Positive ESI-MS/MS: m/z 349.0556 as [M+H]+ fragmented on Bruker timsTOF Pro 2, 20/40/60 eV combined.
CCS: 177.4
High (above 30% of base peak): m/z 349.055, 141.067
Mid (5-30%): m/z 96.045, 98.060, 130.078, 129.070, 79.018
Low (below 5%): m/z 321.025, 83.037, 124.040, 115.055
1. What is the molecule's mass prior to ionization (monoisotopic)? 348.0473
2. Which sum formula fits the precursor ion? C16H18BrN2O2+
3. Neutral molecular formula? C16H17BrN2O2
4. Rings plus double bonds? 9
5. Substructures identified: amide; benzene ring; aryl bromide
6. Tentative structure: CCc1ncoc1C(=O)NC1(c2ccccc2Br)CCC1
7. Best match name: N-[1-(2-bromophenyl)cyclobutyl]-4-ethyl-1,3-oxazole-5-carboxamide
